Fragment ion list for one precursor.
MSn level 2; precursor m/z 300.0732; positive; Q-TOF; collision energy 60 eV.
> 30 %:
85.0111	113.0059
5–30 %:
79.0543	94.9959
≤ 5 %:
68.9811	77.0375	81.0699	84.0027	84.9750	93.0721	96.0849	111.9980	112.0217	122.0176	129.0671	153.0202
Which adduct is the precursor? [M+H]+
Exact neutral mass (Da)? 299.0650
Proposed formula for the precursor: C13H18NO3S2+
Major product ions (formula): 94.9959 C5H3S+, 85.0111 C4H5S+, 84.0027 C4H4S+, 79.0543 C6H7+
What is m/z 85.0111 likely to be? C4H5S+
The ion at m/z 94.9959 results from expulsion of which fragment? C8H15NO3S
What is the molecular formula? C13H17NO3S2
RDB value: 6
Present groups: amide; thiophene
Identify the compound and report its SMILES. CS(=O)(=O)c1ccc(CNC(=O)C2CC2C2CC2)s1
